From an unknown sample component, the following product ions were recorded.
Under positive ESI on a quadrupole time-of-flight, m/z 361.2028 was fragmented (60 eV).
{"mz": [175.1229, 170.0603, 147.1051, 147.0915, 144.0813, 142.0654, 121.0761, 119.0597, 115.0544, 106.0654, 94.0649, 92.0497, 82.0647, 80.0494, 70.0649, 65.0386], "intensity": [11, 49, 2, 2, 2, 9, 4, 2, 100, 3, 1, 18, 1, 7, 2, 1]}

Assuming [M+H]+, what neutral mass results? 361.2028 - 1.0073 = 360.1955 Da.
Accurate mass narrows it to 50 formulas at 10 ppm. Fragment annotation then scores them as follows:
C22H24N4O +1.4 ppm, 99%
C19H25FN4O2 -1.8 ppm, 99%
C20H29N2O2P -3.2 ppm, 99%
C21H29ClN2O -3.7 ppm, 99%
C19H28N4OS -7.9 ppm, 99%
Fragment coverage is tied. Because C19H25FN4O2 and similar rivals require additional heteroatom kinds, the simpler C22H24N4O is chosen (+1.4 ppm; RDBE 13).
Fragments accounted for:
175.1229 C11H15N2+, loss of C11H10N2O
170.0603 C11H8NO+, loss of C11H17N3
142.0654 C10H8N+, loss of C12H17N3O
121.0761 C7H9N2+, loss of C15H16N2O
92.0497 C6H6N+, loss of C16H19N3O
80.0494 C5H6N+, loss of C17H19N3O
The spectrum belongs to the C22H24N4O compound C1(NC(=O)c2ccc(-c3ccccc3)[nH]2)CCN(Cc2ccncc2)CC1.
